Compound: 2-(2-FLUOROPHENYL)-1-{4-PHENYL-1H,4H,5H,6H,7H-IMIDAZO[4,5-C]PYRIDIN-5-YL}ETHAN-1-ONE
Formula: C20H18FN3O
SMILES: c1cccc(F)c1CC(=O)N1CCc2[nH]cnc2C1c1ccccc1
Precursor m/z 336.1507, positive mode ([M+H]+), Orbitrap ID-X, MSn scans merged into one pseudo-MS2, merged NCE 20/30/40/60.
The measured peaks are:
183.0917:999[C12H11N2+] 129.0698:451 128.0620:326 115.0542:321[C9H7+] 156.0807:219[C11H10N+] 168.0682:127[C11H8N2+] 336.1503:94[C20H19FN3O+] 200.1182:86[C12H14N3+] 81.0447:76[C4H5N2+] 89.0385:72[C7H5+] 145.0648:50[C10H9O+] 91.0542:49[C7H7+]
